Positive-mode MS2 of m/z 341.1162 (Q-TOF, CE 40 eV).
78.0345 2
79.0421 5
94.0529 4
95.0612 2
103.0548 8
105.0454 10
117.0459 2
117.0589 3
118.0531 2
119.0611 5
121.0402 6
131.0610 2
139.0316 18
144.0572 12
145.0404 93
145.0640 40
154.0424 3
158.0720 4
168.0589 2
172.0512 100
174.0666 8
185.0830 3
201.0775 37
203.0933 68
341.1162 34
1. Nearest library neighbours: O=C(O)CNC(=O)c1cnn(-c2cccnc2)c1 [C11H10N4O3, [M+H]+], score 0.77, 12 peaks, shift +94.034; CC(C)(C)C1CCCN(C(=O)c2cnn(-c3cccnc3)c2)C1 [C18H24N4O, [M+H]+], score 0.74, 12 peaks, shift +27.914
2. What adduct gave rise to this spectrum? [M+H]+
3. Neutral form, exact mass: 340.1091
4. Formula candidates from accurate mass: C18H17ClN4O (-0.5 ppm), C13H17ClF4N4 (+3.3 ppm), C13H25O6PS (-5.9 ppm), C17H22FO2PS (+8.0 ppm), C18H16N2O5 (+8.8 ppm); 84 CHNOPSFCl formulas within 10 ppm
5. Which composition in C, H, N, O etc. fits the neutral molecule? C18H17ClN4O
6. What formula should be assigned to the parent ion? C18H18ClN4O+
7. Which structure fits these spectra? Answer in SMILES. CC(c1ccccc1Cl)N(C)C(=O)c1cnn(-c2cccnc2)c1
